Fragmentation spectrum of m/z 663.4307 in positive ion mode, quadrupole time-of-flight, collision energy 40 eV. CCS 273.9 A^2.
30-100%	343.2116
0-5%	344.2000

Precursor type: [2M+Na]+
Molecular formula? C17H28N4O2
Formula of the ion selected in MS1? C34H56N8NaO4+
Major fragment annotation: 343.2116 C17H28N4NaO2+
